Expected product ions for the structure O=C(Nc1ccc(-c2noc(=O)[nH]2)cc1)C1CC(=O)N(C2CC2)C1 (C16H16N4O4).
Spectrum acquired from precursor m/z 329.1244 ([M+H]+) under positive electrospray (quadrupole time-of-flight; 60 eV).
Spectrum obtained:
176.046,45; 173.071,20; 145.076,19; 144.068,16; 133.041,100; 130.066,23; 90.035,29; 70.065,23
Ion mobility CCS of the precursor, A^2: 190.5
